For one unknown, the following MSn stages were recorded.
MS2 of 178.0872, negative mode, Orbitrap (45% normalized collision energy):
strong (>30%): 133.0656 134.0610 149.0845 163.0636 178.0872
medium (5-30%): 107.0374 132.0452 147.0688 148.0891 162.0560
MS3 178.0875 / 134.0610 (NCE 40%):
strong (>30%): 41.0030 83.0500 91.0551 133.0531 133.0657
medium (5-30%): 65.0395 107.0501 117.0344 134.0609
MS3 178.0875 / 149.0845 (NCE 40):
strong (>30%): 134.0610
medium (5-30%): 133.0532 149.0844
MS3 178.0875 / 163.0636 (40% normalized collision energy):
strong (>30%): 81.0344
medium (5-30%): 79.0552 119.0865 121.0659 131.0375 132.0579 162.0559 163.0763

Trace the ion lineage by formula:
C10H12NO2-, minus C2H4O gives C8H8NO-
C10H12NO2-, minus CHO gives C9H11NO-
C10H12NO2-, minus CH3 gives C9H9NO2-
Give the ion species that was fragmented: [M-H]-
Molecular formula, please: C10H13NO2
Compound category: Prenol lipids / Monoterpenoids
Report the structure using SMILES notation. Cc1cc(O)c(C(C)C)cc1N=O
